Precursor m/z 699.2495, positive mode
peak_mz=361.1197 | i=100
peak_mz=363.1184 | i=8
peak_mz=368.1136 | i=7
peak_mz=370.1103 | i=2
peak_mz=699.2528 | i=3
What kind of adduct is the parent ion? [2M+Na]+
Molecular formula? C16H22N2O4S
Instrument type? Bruker timsTOF Pro 2
Energy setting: 20/40/60 eV combined
Collision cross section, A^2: 265.2
